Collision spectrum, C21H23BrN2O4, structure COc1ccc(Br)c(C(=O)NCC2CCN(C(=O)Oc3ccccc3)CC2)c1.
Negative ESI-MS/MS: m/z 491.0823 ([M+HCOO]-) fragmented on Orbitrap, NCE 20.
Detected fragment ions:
strong (>30%): 44.998 [CHO2-] 93.034 [C6H5O-]
medium (5-30%): 78.918 [Br-] 445.076 [C21H22BrN2O4-]
